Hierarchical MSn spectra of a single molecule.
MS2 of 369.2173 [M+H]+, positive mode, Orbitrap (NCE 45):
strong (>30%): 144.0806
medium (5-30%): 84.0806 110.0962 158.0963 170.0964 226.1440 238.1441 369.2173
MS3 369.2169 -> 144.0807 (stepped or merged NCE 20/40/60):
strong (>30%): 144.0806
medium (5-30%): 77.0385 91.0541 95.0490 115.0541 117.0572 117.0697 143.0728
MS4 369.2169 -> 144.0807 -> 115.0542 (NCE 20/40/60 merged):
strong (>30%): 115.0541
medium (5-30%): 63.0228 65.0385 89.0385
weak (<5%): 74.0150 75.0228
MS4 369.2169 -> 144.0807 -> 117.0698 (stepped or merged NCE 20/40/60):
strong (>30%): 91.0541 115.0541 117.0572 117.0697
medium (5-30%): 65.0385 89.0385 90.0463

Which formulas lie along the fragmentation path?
C22H29N2O3+ -(C12H19NO3)-> C10H10N+ -(CH3N)-> C9H7+
C22H29N2O3+ -(C12H19NO3)-> C10H10N+ -(CHN)-> C9H9+
FORMULA: C22H28N2O3
NP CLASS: Alkaloids / Tryptophan alkaloids
SMILES: C(C)C1CN2CCc3c([nH]c4ccccc34)C2CC1C(=COC)C(=O)OC
NAME: Hirsutine
MAIN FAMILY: Rubiaceae
